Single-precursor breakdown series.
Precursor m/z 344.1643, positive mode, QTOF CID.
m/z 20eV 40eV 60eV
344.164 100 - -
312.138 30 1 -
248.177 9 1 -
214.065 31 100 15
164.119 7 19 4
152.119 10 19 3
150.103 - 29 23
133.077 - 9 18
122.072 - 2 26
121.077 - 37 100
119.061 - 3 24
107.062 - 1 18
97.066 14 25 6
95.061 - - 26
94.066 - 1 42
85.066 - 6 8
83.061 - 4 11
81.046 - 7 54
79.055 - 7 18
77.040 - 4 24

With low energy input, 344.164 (C15H26N3O4S+) is the prominent product ion; with high energy input, 121.077 (C7H9N2+) is.
Which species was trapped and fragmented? [M+H]+. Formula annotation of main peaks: 312.138 C14H22N3O3S+, 214.065 C8H12N3O2S+, 152.119 C8H14N3+, 150.103 C8H12N3+, 133.077 C8H9N2+, 122.072 C6H8N3+, 121.077 C7H9N2+, 119.061 C7H7N2+. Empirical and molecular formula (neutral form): C15H25N3O4S. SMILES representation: COC(CS(=O)(=O)N1CCCC(c2ccn[nH]2)C1)C1CCOC1.
